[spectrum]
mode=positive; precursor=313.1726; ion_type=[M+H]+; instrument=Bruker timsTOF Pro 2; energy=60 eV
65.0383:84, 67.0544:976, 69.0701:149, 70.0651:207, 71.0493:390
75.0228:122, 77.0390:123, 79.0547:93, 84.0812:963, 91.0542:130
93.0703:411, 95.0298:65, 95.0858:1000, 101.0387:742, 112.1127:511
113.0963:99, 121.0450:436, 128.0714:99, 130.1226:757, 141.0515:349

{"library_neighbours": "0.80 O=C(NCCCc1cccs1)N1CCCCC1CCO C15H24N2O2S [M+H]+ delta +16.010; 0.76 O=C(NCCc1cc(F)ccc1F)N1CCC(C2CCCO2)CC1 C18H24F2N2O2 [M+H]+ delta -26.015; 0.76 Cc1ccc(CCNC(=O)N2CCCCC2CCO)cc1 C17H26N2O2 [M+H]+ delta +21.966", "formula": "C16H22F2N2O2", "fragments": "130.1226 C7H16NO+; 101.0387 C8H5+; 95.0858 C7H11+; 84.0812 C5H10N+; 67.0544 C5H7+", "smiles": "C1CCCN(C(=O)NCCc2ccc(F)cc2F)C1CCO"}
